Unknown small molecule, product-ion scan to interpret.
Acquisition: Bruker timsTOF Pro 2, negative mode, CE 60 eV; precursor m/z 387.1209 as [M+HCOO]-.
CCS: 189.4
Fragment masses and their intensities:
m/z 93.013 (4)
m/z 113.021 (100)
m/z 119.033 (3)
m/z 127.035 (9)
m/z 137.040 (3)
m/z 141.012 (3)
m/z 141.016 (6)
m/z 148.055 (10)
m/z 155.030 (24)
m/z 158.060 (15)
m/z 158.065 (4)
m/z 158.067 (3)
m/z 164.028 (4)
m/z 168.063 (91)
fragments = 168.063 C9H8F2N-; 158.065 C7H12NOS-; 158.060 C10H8NO-; 141.016 C7H3F2O-; 113.021 C6H3F2-
formula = C16H20F2N2O2S
name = 2-(3,4-difluorophenyl)-N-(thian-4-yl)morpholine-4-carboxamide
smiles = O=C(NC1CCSCC1)N1CCOC(c2ccc(F)c(F)c2)C1
